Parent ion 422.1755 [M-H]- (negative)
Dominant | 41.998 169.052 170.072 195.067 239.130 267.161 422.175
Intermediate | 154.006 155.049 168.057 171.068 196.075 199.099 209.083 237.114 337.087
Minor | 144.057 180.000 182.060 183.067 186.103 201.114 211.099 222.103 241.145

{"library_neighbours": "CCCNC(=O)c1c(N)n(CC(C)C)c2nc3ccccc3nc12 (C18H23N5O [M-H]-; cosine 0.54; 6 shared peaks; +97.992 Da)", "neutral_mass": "423.1826", "formula": "C23H26ClN5O", "smiles": "O=C(c1ccccc1Cl)N1CCC2(CC1)Nc1cccnc1N=C2NC1CCCC1", "name": "1-(2-CHLOROBENZOYL)-N-CYCLOPENTYL-1'H-SPIRO[PIPERIDINE-4,2'-PYRIDO[2,3-B]PYRAZIN]-3'-AMINE", "instrument": "Orbitrap ID-X, MSn scans merged into one pseudo-MS2", "collision_energy": "stepped or merged NCE 20/40/45/60"}
